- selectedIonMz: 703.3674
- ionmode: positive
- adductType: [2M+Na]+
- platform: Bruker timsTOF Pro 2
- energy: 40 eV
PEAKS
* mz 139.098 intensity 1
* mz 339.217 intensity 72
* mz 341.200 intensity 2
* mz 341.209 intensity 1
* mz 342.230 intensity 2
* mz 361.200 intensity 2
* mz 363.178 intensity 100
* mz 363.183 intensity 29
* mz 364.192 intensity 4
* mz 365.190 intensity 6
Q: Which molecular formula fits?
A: C19H24N4O2
Q: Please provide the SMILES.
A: CC1CCCC(C)N1C(=O)Cn1cc(C(N)=O)c(-c2ccccc2)n1
